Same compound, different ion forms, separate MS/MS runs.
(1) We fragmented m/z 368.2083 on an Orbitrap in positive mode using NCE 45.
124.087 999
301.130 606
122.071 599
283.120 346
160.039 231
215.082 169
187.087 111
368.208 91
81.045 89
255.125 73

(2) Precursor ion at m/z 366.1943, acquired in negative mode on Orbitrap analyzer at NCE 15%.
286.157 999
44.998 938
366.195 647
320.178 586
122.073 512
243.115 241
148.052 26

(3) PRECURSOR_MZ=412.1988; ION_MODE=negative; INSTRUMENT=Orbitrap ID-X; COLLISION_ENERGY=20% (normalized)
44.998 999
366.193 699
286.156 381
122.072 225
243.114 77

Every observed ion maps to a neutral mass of 367.2010 from 368.2083 as [M+H]+; 367.2016 from 366.1943 as [M-H]-; 367.2006 from 412.1988 as [M+HCOO]-.
{"formula": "C20H25N5O2", "fragments": "from the [M+HCOO]- precursor, 366.193 C20H24N5O2-, 286.156 C16H20N3O2-, 243.114 C14H15N2O2-, 122.072 C6H8N3-", "smiles": "O=C(NCc1ccc(C(=O)N2CCCCC2)cc1)N1CCn2cncc2C1"}
